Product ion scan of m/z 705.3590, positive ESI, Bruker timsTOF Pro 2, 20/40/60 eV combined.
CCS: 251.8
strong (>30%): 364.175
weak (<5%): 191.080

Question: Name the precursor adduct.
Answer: [2M+Na]+
Question: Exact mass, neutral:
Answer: 341.1852
Question: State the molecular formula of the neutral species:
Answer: C18H23N5O2
Question: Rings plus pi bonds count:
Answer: 10
Question: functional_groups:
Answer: lactam; urea; benzene ring; pyrazole
Question: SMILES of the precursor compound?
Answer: O=C(NCCCN1CCCC1=O)NCc1ccc(-n2cccn2)cc1
Question: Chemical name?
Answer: 3-[3-(2-oxopyrrolidin-1-yl)propyl]-1-{[4-(1H-pyrazol-1-yl)phenyl]methyl}urea
